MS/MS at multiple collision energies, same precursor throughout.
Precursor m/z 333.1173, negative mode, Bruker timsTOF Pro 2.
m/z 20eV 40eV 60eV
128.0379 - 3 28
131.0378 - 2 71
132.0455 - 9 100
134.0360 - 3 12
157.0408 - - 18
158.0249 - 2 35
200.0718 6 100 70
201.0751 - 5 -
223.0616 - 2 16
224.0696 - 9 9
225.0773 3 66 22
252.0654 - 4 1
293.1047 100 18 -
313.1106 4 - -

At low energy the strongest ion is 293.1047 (C16H13N4O2-), but at high energy 132.0455 (C8H6NO-) outgrows it.
adduct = [M-H]-
fragments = 293.1047 C16H13N4O2-, 225.0773 C12H9N4O-, 223.0616 C12H7N4O-, 158.0249 C9H4NO2-, 157.0408 C9H5N2O-, 134.0360 C6H4N3O-, 132.0455 C8H6NO-, 128.0379 C8H4N2-
formula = C16H16F2N4O2
smiles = N(C(=O)c1cccc(NC(=O)C2CC2)c1)c1c(C(F)F)n[nH]c1C
name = 3-cyclopropaneamido-N-[3-(difluoromethyl)-5-methyl-1H-pyrazol-4-yl]benzamide
